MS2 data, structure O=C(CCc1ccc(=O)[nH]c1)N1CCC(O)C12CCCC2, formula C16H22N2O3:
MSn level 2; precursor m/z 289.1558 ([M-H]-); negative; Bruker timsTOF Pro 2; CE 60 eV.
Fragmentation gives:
| m/z | rel. int. |
|---|---|
| 94.030 | 14 |
| 106.030 | 5 |
| 107.037 | 6 |
| 108.045 | 5 |
| 109.066 | 8 |
| 111.081 | 40 |
| 112.077 | 8 |
| 120.045 | 100 |
| 122.061 | 32 |
| 126.092 | 9 |
| 136.076 | 5 |
| 148.041 | 9 |
